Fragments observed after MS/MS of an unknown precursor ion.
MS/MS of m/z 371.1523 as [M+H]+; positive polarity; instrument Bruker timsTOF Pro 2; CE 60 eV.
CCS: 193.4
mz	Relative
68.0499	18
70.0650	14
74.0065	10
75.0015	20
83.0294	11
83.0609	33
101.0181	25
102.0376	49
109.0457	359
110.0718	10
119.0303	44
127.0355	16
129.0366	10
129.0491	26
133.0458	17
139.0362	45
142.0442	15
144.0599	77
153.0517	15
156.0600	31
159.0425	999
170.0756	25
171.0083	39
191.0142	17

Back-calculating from [M+H]+, 371.1523 - 1.0073 yields a neutral mass of 370.1450 Da.
Q: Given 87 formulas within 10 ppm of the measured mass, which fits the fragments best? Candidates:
C14H22F4N4OS -0.1 ppm, 100%
C12H19FN10OS +0.6 ppm, 100%
C17H21F3N4S +3.0 ppm, 100%
C10H24FN8O2PS -3.9 ppm, 99%
Result: C17H21F3N4S (+3.0 ppm, RDBE 8). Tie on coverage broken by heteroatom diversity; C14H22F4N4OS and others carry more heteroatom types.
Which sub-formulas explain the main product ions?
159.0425 C8H6F3+, loss of C9H16N4S
144.0599 C5H10N3S+, loss of C12H12F3N
139.0362 C8H5F2+, loss of C9H17FN4S
119.0303 C8H4F+, loss of C9H18F2N4S
109.0457 C7H6F+, loss of C10H16F2N4S
With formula C17H21F3N4S, the structure that explains the spectrum is CC(C)c1nsc(N2CCN(Cc3ccc(C(F)(F)F)cc3)CC2)n1.
